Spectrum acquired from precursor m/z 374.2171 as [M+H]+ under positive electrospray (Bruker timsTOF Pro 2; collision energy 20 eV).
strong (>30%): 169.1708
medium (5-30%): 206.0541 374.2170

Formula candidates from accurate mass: C16H33F2NO4S (0.0 ppm), C17H26F3N5O (+2.4 ppm), C11H29ClFN9O2 (-5.0 ppm), C17H31F4NOS (+9.6 ppm); 43 CHNOPSFCl formulas within 10 ppm. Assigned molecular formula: C17H26F3N5O. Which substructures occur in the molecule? tertiary amine; urea; piperidine; pyrazole; trifluoromethyl. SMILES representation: Cc1cc(NC(=O)N2CCC(N3CCCCC3)CC2)nn1CC(F)(F)F.
